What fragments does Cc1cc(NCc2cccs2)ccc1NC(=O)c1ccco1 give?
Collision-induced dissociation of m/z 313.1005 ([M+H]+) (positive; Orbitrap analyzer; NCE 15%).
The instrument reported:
97.0104 (999), 161.0709 (86), 165.0368 (21), 202.0685 (32), 216.0896 (106), 229.0974 (539), 313.1010 (296)
